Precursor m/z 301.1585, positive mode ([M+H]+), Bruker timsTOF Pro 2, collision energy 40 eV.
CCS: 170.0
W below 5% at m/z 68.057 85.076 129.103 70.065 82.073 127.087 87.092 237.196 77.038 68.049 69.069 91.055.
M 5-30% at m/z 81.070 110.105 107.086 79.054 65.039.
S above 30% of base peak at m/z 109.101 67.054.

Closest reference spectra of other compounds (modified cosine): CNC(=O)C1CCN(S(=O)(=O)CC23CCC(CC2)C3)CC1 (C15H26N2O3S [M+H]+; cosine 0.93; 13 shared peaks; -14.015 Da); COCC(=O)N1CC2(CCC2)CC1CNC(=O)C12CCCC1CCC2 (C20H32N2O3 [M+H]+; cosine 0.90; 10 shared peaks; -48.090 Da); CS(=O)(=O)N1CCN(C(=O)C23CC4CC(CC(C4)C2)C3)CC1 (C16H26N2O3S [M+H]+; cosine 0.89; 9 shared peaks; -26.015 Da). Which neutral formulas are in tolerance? C14H24N2O3S (+1.5 ppm), C9H19F3N6O2 (-3.1 ppm), C16H22F2O3 (-8.3 ppm), C11H26Cl2N4O (+9.5 ppm); 29 CHNOPSFCl formulas within 10 ppm. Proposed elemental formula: C14H24N2O3S. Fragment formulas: 109.101 C8H13+; 81.070 C6H9+; 67.054 C5H7+. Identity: N-[1-({bicyclo[2.2.1]heptan-1-yl}methanesulfonyl)pyrrolidin-3-yl]acetamide. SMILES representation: CC(=O)NC1CCN(S(=O)(=O)CC23CCC(CC2)C3)C1.
